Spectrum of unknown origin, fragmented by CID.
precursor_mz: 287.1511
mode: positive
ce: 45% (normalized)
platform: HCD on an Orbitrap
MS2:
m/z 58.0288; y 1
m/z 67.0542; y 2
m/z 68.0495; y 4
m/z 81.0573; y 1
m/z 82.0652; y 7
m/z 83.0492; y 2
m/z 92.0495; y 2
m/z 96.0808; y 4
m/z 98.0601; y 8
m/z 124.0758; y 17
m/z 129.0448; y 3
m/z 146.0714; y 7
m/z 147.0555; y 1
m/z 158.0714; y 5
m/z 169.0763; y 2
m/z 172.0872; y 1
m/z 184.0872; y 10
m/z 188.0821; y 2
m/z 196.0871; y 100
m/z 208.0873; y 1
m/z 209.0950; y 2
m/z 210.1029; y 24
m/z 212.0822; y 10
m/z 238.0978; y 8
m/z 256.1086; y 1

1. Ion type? [M+H]+
2. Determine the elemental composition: C15H18N4O2
3. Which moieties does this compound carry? amide; alcohol; benzene ring; pyrrolidine; pyrimidine
4. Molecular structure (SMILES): CNC(=O)CC1CN(c2ncc3ccccc3n2)CC1O
